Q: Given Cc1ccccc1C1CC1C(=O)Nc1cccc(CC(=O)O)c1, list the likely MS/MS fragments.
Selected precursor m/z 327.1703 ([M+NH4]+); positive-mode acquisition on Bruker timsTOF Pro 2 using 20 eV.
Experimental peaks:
m_z = { 135.0812, 136.0764, 161.0967, 167.0822, 178.1237, 204.1027, 327.1715 };
y = { 9, 78, 30, 2, 27, 8, 100 };
assignment = ["", "C8H10NO+", "C11H13O+", "", "", "C12H14NO2+", ""]
Collision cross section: 179.1
